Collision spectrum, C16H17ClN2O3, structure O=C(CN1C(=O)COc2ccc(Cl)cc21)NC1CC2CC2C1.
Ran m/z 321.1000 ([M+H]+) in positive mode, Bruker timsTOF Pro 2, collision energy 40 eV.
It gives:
[79.0544, 8.9%] <C6H7+>
[81.0699, 25.7%] <C6H9+>
[141.0106, 20.7%] <C7H6ClO+>
[168.0216, 100.0%] <C8H7ClNO+>
[196.0164, 27.4%] <C9H7ClNO2+>
CCS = 171.8
